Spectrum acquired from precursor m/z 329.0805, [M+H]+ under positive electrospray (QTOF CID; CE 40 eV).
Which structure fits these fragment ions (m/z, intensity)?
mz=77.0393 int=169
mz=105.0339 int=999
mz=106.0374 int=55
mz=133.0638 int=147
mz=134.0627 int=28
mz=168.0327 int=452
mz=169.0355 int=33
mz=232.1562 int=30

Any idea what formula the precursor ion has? C16H14ClN4O2+
Annotate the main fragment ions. 168.0327 C7H7ClN3+; 105.0339 C7H5O+; 77.0393 C6H5+
Give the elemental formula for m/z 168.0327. C7H7ClN3+
Top-ranked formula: C16H13ClN4O2
Moieties: amide; benzene ring; pyrazole; aryl chloride
What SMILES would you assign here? O=C(CNC(=O)c1ccccc1)Nc1n[nH]c2c(Cl)cccc12
Name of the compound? N-(7-chloro-1H-indazol-3-yl)-2-(phenylformamido)acetamide
